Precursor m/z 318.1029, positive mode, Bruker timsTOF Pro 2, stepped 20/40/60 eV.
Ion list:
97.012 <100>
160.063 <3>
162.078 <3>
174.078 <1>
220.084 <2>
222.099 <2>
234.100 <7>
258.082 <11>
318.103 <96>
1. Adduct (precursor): [M+H]+
2. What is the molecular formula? C14H15N5O2S
3. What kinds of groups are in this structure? ester; methoxy; thiophene; pyrazole; pyrimidine
4. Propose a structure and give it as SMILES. c1nc(N(C)Cc2ccsc2)c2cnn(CC(=O)OC)c2n1
5. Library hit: methyl 2-(4-{methyl[(thiophen-3-yl)methyl]amino}-1H-pyrazolo[3,4-d]pyrimidin-1-yl)acetate
